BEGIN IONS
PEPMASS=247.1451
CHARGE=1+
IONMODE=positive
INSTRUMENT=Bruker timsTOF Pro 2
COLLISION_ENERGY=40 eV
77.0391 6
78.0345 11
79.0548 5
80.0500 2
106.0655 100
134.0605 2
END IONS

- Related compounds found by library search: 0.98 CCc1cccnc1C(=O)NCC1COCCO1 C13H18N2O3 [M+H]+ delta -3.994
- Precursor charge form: [M+H]+
- What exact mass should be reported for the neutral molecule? 246.1368
- Formula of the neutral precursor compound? C14H18N2O2
- Sum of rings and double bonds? 7
- 2D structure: CCc1cccnc1C(=O)N1CC(O)C2(CC2)C1
